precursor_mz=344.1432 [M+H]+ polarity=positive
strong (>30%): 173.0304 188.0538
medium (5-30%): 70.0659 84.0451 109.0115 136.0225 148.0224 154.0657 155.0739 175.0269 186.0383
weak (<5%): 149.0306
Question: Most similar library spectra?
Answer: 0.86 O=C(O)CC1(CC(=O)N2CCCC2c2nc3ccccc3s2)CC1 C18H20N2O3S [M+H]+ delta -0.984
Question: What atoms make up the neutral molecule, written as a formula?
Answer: C18H21N3O2S
Question: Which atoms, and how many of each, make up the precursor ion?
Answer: C18H22N3O2S+
Question: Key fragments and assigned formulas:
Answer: 188.0538 C11H10NS+; 186.0383 C11H8NS+; 173.0304 C10H7NS+; 136.0225 C7H6NS+; 70.0659 C4H8N+
Question: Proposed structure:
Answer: CCN1CC(C(=O)N2CCCC2c2nc3ccccc3s2)CC1=O
Question: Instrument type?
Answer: Bruker timsTOF Pro 2
Question: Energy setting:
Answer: 60 eV
Question: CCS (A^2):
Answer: 176.1
